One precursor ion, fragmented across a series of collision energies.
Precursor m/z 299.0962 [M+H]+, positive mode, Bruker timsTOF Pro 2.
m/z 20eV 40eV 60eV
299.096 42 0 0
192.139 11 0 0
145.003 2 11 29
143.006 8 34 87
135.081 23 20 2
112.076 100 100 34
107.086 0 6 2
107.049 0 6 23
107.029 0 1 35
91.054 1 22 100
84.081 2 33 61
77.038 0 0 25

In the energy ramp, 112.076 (C6H10NO+) starts as the base peak and 91.054 (C7H7+) ends as it.
{"fragments": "143.006 C7H5ClF+, 112.076 C6H10NO+, 107.029 C7H4F+, 91.054 C7H7+, 84.081 C5H10N+, 77.038 C6H5+", "formula": "C14H16ClFN2O2", "smiles": "CN1C(=O)CCCC1C(=O)NCc1ccc(Cl)c(F)c1", "name": "N-[(4-chloro-3-fluorophenyl)methyl]-1-methyl-6-oxopiperidine-2-carboxamide"}
